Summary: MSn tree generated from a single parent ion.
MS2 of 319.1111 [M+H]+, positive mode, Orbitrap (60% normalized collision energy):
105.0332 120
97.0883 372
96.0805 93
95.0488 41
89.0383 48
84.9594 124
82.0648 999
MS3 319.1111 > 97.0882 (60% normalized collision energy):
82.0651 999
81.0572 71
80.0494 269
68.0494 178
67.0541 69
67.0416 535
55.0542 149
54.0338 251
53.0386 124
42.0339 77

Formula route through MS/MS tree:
C16H19N2O3S+ -(C10H8NO3S)-> C6H11N+
What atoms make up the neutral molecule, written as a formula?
C16H18N2O3S
Best-matching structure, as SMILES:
Cc1nc(S(=O)(=O)N2CCCC3CC32)c(-c2ccccc2)o1
